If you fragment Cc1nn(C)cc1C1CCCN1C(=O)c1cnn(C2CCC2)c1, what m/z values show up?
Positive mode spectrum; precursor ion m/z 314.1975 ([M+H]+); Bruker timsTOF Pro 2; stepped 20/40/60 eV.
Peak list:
95.0247 45 [C4H3N2O+]; 149.0715 100 [C8H9N2O+]; 149.1070 7 [C9H13N2+]; 150.0689 4 [C7H8N3O+]; 164.0817 5 [C8H10N3O+]
218.1309 4 [C12H16N3O+]; 314.1993 41 [C17H24N5O+]
Ion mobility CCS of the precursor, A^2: 186.1
